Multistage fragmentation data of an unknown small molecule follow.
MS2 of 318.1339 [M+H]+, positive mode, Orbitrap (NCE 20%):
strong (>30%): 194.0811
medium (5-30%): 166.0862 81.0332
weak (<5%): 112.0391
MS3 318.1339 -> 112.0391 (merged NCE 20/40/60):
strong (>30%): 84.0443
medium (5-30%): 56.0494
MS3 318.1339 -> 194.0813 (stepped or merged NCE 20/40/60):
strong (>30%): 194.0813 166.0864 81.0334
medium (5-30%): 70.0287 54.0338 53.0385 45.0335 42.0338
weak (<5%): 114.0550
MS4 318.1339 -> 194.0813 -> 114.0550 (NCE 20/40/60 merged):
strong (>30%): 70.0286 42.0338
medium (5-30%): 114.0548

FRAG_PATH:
C17H20NO5+ -(C12H14O3)-> C5H6NO2+
C17H20NO5+ -(C7H8O2)-> C10H12NO3+ -(C5H4O)-> C5H8NO2+
- Neutral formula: C17H19NO5
- What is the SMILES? COc1ccccc1OCc1ccc(C(=O)N2CCOCC2)o1
